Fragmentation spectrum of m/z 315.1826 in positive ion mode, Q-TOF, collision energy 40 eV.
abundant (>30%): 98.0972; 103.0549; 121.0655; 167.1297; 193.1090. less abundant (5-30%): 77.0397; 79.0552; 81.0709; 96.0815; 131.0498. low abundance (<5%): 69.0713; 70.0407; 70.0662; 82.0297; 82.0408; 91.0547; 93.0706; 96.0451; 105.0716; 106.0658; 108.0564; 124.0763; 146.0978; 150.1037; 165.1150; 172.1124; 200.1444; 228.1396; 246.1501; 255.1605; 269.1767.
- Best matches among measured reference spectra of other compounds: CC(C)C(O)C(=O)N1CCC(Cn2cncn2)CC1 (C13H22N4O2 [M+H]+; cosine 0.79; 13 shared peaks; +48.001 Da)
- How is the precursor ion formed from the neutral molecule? [M+H]+
- Neutral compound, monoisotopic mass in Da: 314.1743
- Which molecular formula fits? C17H22N4O2
- Suggested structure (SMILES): O=C(C(O)Cc1ccccc1)N1CCCC(Cn2cncn2)C1
